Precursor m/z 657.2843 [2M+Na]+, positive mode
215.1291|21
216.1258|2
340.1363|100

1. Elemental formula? C13H18F3N5O
2. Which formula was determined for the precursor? C26H36F6N10NaO2+
3. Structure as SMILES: C1CCC(c2nncn2C2CC2)CN1C(=O)NCC(F)(F)F
4. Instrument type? Bruker timsTOF Pro 2
5. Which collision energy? stepped 20/40/60 eV
6. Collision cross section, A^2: 238.6
